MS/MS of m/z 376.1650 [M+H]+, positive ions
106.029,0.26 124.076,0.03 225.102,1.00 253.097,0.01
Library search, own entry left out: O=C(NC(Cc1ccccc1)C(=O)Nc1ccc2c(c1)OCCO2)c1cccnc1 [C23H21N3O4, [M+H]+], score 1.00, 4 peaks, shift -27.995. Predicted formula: C22H21N3O3. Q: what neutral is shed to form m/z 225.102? C8H9NO2. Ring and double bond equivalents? 14. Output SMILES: COc1ccc(NC(=O)C(Cc2ccccc2)NC(=O)c2cccnc2)cc1. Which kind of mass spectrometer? Orbitrap ID-X. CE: NCE 30.
